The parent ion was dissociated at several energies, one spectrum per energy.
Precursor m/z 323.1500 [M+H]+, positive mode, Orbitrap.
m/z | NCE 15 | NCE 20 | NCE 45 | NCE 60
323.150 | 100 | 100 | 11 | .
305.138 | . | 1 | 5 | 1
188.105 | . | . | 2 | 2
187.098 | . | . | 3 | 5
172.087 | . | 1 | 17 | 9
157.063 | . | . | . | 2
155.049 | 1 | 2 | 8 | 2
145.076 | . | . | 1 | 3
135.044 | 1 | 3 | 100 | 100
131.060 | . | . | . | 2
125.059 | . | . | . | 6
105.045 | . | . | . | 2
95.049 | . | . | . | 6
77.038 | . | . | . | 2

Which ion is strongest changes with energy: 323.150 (C18H19N4O2+) at the low end, 135.044 (C8H7O2+) at the high end.
FRAGMENTS: 172.087 C10H10N3+, 135.044 C8H7O2+
FORMULA: C18H18N4O2
SMILES: COc1ccc(C(=O)NCc2cncc(-c3cnn(C)c3)c2)cc1
